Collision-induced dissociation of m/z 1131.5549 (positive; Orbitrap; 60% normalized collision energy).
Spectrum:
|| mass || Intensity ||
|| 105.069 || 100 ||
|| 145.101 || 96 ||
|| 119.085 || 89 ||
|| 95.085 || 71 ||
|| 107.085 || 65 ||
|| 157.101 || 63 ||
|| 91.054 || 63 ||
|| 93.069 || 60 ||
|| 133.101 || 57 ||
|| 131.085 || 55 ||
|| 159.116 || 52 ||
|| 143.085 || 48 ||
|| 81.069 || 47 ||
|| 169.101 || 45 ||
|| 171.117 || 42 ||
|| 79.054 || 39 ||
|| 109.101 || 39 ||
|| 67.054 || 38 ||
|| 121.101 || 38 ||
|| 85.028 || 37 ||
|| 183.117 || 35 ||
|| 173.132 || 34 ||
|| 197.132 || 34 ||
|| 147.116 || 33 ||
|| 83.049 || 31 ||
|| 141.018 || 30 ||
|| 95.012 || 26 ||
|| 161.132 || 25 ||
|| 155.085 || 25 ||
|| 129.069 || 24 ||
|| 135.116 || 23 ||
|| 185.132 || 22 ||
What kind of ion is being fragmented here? [M+H]+. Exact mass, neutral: 1130.5509. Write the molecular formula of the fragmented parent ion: C55H87O24+. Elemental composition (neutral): C55H86O24. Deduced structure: CC=C(C)C(=O)OC1C(O)C2(COC(C)=O)C(O)CC3(C)C(=CCC4C5(C)CCC(OC6OC(C(=O)O)C(OC7OC(CO)C(O)C(O)C7O)C(O)C6OC6OC(CO)C(O)C(O)C6O)C(C)(CO)C5CCC43C)C2CC1(C)C. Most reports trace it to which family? Sapindaceae.
